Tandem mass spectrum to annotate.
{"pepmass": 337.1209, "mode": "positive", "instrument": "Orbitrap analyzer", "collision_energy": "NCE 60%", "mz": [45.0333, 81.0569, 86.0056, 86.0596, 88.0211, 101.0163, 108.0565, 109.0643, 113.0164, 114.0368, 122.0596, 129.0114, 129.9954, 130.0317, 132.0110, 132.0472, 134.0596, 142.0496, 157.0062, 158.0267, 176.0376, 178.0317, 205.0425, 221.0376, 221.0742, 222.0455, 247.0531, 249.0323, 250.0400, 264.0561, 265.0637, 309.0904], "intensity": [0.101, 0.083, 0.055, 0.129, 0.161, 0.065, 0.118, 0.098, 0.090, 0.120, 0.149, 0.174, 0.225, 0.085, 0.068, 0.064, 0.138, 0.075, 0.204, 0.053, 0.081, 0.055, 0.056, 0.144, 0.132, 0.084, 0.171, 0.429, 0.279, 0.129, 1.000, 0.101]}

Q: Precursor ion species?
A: [M+H]+
Q: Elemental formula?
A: C16H20N2O4S
Q: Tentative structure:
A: CCOC(=O)c1sc(=Nc2ccc(OC)cc2)n(CCO)c1C
